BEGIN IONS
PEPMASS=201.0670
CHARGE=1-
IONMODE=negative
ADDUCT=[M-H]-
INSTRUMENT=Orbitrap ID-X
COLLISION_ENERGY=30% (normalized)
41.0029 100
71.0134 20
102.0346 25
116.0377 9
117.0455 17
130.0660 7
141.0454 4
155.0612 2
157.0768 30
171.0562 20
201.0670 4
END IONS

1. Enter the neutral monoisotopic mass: 202.0742
2. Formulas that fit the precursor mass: C11H10N2O2 (+0.2 ppm), C8H14ClF3 (+3.3 ppm), C6H13F3N2S (-4.3 ppm), C6H11ClN6 (+4.5 ppm)
3. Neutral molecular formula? C11H10N2O2
4. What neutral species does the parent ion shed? CH2O (formaldehyde) to 171.0562, CO2 (carbon dioxide) to 157.0768
5. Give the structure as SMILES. N#Cc1ccccc1N1CC(C(=O)O)C1
